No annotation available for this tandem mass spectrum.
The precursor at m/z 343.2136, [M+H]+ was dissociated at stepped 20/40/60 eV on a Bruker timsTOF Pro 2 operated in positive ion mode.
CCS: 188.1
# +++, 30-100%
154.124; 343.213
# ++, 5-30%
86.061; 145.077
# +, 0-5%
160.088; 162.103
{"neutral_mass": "342.2056", "precursor_ion": "C19H27N4O2+", "fragments": "162.103 C9H12N3+, 160.088 C9H10N3+, 154.124 C9H16NO+, 145.077 C9H9N2+, 86.061 C4H8NO+", "formula": "C19H26N4O2", "rdbe": "9", "groups": "amide, tertiary amine, benzene ring, morpholine, imidazole", "smiles": "Cc1ccc2[nH]c(CNC(=O)C3COCCN3CC3CCC3)nc2c1"}
